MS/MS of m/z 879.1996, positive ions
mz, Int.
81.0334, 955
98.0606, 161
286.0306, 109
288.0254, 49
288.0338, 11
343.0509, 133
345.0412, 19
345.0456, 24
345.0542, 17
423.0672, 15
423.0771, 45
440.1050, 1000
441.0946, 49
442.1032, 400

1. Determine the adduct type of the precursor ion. [2M+H]+
2. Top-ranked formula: C19H22ClN3O5S
3. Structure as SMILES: O=C(CNC(=O)c1cc(S(=O)(=O)N2CCCCC2)ccc1Cl)NCc1ccco1
4. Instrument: Bruker timsTOF Pro 2
5. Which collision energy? stepped 20/40/60 eV
6. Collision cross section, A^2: 284.6
